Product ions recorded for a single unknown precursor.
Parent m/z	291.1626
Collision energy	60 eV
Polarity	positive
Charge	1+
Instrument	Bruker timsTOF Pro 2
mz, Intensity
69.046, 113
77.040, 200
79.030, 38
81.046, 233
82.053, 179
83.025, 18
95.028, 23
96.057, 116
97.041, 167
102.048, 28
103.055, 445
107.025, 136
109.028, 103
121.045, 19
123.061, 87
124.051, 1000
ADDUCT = [M+H]+
PRECURSOR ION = C15H20FN4O+
FORMULA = C15H19FN4O
GROUPS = urea, benzene ring, pyrazole, aryl fluoride
SMILES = CCN(C(=O)Nc1cnn(C)c1)C(C)c1ccc(F)cc1
NAME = 1-ethyl-1-[1-(4-fluorophenyl)ethyl]-3-(1-methyl-1H-pyrazol-4-yl)urea
